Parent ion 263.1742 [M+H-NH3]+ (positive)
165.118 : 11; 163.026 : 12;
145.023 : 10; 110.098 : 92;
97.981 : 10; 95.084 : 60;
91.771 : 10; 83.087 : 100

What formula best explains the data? C15H25N3O2. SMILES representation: NC(=O)CC1(CNC(=O)N2CCCC(C3CC3)C2)CC1. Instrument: Bruker timsTOF Pro 2. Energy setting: 20/40/60 eV combined. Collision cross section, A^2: 165.2.
